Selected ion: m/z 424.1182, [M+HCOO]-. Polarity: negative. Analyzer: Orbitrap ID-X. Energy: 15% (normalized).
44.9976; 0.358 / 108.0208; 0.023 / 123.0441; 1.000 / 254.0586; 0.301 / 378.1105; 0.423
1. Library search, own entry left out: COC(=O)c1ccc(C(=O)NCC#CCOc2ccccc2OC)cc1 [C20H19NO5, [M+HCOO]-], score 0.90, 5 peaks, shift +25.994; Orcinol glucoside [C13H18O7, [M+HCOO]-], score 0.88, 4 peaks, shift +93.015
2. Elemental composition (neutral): C17H21N3O5S
3. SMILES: COc1ccccc1OCCNS(=O)(=O)c1cc2n(c1)CCCNC2=O
